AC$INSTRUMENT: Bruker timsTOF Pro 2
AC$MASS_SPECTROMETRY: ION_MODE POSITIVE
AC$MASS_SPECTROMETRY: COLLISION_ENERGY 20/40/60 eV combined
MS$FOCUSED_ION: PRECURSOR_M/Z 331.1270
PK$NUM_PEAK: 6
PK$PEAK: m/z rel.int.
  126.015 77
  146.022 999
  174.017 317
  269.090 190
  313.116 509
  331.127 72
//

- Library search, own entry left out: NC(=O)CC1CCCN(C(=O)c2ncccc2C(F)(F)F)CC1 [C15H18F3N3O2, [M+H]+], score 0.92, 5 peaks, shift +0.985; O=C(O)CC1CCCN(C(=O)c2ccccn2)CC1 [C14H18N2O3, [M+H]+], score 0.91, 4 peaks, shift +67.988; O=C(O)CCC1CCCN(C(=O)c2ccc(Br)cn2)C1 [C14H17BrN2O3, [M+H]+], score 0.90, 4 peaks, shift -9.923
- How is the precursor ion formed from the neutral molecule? [M+H]+
- Neutral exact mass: 330.1191
- Identify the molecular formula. C15H17F3N2O3
- Main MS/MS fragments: 313.116 C15H16F3N2O2+, 174.017 C7H3F3NO+, 146.022 C6H3F3N+
- Detected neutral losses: H2O (water) to 313.116
- Does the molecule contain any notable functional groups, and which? carboxylic acid; amide; pyridine; piperidine; trifluoromethyl
- Report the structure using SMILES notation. N1(C(=O)c2ncccc2C(F)(F)F)CCCC(CCC(=O)O)C1
